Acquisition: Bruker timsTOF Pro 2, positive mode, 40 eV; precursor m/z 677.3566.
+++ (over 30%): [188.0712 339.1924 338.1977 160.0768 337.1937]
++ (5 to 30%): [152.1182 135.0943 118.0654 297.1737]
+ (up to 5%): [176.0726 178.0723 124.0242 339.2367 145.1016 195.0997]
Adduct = [2M+H]+
Formula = C19H22N4O2
Fragments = 297.1737 C17H21N4O+; 188.0712 C11H10NO2+; 160.0768 C10H10NO+; 152.1182 C8H14N3+; 118.0654 C8H8N+
Smiles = CC(=O)N1c2ccccc2CC1C(=O)N1CCCC1c1cnn(C)c1
Name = 1-[(2S)-2-[2-(1-methyl-1H-pyrazol-4-yl)pyrrolidine-1-carbonyl]-2,3-dihydro-1H-indol-1-yl]ethan-1-one
